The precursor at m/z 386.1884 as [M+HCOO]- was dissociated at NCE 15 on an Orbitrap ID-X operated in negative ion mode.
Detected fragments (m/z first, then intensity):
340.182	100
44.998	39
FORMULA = C20H24FN3O
FRAGMENTS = 340.182 C20H23FN3O-
NEUTRAL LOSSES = CH2O2 (formic acid from the adduct) to 340.182
SMILES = Cc1ccccc1N1CCN(CCC(=O)Nc2ccc(F)cc2)CC1
